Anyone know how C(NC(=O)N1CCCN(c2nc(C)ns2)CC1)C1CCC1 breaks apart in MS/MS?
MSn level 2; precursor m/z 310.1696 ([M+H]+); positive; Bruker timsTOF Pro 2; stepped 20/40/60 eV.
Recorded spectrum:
101.0174:3 113.0175:2 115.0332:6 128.0284:6 142.0443:9 156.0599:17 171.0714:2 197.0500:10 199.1024:100 225.0814:21 310.1698:50
